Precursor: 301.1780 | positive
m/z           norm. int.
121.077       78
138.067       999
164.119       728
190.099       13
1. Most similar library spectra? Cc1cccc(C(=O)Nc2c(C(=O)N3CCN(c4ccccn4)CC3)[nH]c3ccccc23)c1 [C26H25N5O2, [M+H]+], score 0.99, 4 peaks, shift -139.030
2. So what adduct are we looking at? [M+H]+
3. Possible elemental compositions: C15H20N6O (+2.9 ppm), C9H22F2N6O3 (-4.7 ppm), C16H25FO4 (-9.9 ppm); 22 CHNOPSFCl formulas within 10 ppm
4. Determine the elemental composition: C15H20N6O
5. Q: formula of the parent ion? C15H21N6O+
6. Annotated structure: c1cccnc1N1CCN(C(=O)Nc2cc(C)n(C)n2)CC1
7. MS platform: Bruker timsTOF Pro 2
8. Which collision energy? 20 eV
